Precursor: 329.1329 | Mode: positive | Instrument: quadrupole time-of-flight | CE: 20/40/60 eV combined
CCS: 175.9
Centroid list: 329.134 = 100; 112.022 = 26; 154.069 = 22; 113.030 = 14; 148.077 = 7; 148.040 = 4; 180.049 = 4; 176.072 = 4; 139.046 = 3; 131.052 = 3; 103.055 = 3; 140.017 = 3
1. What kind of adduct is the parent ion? [M+H]+
2. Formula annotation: C18H20N2O2S
3. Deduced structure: Cc1nc(CC2CC2)sc1C(=O)N1CCCc2cccc(O)c21
4. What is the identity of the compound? 1-[2-(cyclopropylmethyl)-4-methyl-1,3-thiazole-5-carbonyl]-1,2,3,4-tetrahydroquinolin-8-ol
